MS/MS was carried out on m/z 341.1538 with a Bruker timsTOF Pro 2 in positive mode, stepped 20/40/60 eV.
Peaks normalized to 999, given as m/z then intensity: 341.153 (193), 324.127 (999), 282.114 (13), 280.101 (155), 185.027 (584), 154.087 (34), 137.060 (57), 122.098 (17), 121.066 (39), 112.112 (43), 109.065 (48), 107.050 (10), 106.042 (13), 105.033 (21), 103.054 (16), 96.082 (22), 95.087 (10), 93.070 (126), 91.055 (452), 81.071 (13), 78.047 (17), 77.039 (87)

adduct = [M+H]+
neutral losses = H3N (ammonia) to 324.127
formula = C16H24N2O4S
rdbe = 6
smiles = COc1ccc(C)cc1S(=O)(=O)N1CCCC(CC(N)=O)CC1
